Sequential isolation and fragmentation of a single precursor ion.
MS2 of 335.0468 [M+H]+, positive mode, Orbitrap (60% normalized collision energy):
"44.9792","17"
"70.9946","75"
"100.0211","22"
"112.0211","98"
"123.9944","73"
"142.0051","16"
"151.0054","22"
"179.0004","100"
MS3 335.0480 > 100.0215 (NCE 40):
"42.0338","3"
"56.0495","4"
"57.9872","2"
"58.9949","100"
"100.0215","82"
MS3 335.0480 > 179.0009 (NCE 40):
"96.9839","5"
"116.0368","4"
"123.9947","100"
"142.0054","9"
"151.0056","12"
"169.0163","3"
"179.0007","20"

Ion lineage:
C13H12ClN6OS+ -(C9H6ClN5O)-> C4H6NS+
Formula	C13H11ClN6OS
Smiles	Cc1ncc(CNC(=O)c2ccc(-n3cnnn3)cc2Cl)s1
